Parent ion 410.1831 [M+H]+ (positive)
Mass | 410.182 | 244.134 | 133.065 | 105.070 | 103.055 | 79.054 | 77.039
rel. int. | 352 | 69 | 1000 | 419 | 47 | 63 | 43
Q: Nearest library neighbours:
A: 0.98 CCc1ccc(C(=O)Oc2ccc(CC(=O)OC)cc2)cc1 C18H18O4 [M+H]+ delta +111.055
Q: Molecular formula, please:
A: C21H23N5O4
Q: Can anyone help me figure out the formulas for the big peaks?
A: 133.065 C9H9O+, 105.070 C8H9+, 103.055 C8H7+
Q: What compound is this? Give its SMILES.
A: Cc1cc(C)cc(C(=O)N2CCCC(c3nc(-c4cn(C)c(=O)[nH]c4=O)no3)C2)c1
Q: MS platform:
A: Bruker timsTOF Pro 2
Q: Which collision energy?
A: stepped 20/40/60 eV
Q: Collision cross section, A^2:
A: 194.2
